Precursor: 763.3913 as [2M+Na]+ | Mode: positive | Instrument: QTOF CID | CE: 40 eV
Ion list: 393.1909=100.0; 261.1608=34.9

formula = C20H26N4O3
fragments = 393.1909 C20H26N4NaO3+
smiles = CCC(CC)NC(=O)C1CN(Cc2noc(C3CC3)n2)c2ccccc2O1
